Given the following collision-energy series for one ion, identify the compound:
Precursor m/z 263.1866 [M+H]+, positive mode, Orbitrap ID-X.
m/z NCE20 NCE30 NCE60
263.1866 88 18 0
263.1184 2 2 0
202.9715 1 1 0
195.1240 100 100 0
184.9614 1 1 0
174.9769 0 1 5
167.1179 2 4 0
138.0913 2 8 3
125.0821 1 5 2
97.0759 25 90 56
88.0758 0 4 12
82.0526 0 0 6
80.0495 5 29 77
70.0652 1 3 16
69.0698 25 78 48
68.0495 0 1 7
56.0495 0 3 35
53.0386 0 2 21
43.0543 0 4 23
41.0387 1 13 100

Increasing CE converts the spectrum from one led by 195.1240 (C9H15N4O+) to one led by 41.0387 (C3H5+).
Main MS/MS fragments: 195.1240 C9H15N4O+, 88.0758 C4H10NO+, 80.0495 C5H6N+, 70.0652 C4H8N+, 69.0698 C5H9+, 56.0495 C3H6N+, 53.0386 C4H5+, 43.0543 C3H7+. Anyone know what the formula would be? C14H22N4O. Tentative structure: CC1CC(n2nnc3c2CN(C(=O)C(C)C)CC3)C1.
